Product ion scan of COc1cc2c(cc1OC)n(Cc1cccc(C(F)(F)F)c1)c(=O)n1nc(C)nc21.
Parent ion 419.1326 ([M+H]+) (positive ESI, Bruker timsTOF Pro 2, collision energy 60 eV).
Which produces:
mass/charge,int,annotation
109.046,0.26,
119.030,0.04,
139.036,0.04,C8H5F2+
159.042,1.00,C8H6F3+
189.077,0.05,
199.062,0.02,
217.073,0.21,
245.068,0.11,C11H9N4O3+
259.083,0.04,C12H11N4O3+
Collision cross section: 194.7
